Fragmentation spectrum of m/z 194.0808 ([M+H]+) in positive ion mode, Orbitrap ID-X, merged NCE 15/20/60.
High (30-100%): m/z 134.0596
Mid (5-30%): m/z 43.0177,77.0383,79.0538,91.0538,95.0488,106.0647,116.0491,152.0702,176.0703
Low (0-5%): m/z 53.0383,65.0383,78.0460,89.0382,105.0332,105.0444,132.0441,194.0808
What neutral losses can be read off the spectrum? C2H2O (ketene) to 152.0702
Top-ranked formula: C10H11NO3
Output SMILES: CC(=O)N(C)c1ccccc1C(=O)O
